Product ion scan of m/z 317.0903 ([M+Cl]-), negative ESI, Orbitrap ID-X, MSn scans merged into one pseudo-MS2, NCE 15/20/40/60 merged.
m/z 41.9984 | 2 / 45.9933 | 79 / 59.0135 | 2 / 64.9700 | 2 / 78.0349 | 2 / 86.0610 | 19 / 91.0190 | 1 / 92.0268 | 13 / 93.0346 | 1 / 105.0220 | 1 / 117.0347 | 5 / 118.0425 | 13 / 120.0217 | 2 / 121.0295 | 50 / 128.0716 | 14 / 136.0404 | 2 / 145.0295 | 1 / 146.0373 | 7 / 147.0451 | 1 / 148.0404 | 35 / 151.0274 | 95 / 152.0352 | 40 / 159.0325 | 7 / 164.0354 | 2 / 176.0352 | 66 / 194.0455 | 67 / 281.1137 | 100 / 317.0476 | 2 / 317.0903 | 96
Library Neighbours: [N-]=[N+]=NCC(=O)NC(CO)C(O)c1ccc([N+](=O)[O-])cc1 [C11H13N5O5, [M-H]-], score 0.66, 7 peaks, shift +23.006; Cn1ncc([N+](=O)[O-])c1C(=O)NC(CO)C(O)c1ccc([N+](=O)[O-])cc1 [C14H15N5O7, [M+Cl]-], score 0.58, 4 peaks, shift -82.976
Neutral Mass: 282.1216
Formula: C13H18N2O5
Fragments: 281.1137 C13H17N2O5-; 194.0455 C9H8NO4-; 176.0352 C9H6NO3-; 152.0352 C7H6NO3-; 148.0404 C8H6NO2-; 121.0295 C7H5O2-; 86.0610 C4H8NO-; 45.9933 NO2-
Diagnostic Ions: 41.9984 = cyanate
Groups: amide; alcohol; nitro; benzene ring
Smiles: CC(C)C(=O)NC(CO)C(O)c1ccc([N+](=O)[O-])cc1
Name: Corynecin III
